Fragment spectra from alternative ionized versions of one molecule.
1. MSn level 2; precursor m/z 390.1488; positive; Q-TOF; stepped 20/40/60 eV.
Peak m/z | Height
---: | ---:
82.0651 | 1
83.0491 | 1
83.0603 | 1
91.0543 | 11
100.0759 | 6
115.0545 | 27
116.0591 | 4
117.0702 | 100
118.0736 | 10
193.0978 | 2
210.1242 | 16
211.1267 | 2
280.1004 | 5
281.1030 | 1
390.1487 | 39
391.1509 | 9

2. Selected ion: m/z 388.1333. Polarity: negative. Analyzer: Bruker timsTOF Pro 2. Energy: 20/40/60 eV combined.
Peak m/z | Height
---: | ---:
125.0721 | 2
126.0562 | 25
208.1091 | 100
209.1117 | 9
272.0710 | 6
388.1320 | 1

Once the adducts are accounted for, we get 389.1415 from 390.1488 as [M+H]+, 389.1406 from 388.1333 as [M-H]-.
Formula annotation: C19H23N3O4S
Formula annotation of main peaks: from the [M+H]+ precursor, 210.1242 C10H16N3O2+; 117.0702 C9H9+; 115.0545 C9H7+; 100.0759 C5H10NO+; 91.0543 C7H7+
Assigned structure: O=S(=O)(NCC1CCC(c2nc(C3CC3)no2)O1)C1Cc2ccccc2C1
Give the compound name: N-{[(2R,5S)-5-(3-cyclopropyl-1,2,4-oxadiazol-5-yl)oxolan-2-yl]methyl}-2,3-dihydro-1H-indene-2-sulfonamide
